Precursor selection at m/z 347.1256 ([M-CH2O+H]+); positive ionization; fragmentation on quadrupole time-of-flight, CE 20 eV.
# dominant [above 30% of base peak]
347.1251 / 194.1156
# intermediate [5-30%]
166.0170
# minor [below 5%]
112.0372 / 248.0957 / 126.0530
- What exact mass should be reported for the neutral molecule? 376.1302
- Any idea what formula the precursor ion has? C17H20ClN4O2+
- Can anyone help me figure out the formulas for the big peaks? 248.0957 C13H15ClN3+; 194.1156 C11H16NO2+; 166.0170 C7H5ClN3+
- Any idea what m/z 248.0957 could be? C13H15ClN3+
- Assign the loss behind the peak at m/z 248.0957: C4H5NO2
- Give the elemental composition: C18H21ClN4O3
- How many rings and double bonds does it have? 10
- What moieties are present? amide; benzene ring; pyrimidine; aryl chloride
- Which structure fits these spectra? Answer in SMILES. CCC(NC(=O)c1ncncc1Cl)c1ccccc1OCC(=O)N(C)C
